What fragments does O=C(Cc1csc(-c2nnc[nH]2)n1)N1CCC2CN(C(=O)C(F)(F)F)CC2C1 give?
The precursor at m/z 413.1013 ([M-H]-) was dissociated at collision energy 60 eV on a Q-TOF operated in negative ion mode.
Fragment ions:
93.0200/100; 164.0166/33; 191.0026/24
